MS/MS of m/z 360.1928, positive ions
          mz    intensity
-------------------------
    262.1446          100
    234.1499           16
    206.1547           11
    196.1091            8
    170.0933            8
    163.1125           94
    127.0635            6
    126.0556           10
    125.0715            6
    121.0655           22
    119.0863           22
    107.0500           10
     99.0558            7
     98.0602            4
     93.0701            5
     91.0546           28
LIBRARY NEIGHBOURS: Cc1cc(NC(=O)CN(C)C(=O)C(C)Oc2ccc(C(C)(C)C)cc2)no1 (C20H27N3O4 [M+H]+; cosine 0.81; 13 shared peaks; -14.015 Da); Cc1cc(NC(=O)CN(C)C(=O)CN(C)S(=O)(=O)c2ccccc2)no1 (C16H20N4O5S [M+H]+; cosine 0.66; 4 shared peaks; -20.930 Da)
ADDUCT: [M+H]+
NEUTRAL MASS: 359.1845
FORMULA: C19H25N3O4
PRECURSOR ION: C19H26N3O4+
SMILES: Cc1cc(NC(=O)CN(C)C(=O)C(C)Oc2cccc(C(C)C)c2)no1
INSTRUMENT: Bruker timsTOF Pro 2
COLLISION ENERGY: 20/40/60 eV combined
CCS: 184.0
